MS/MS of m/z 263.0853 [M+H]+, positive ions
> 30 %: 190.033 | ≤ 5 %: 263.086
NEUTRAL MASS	262.0776
FORMULA	C13H14N2O2S
FRAGMENTS	190.033 C10H8NOS+
SMILES	Cc1ccc(-c2c[nH]cc2C(=O)N2CC(O)C2)s1
INSTRUMENT	Bruker timsTOF Pro 2
COLLISION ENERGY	20 eV
CCS	159.1
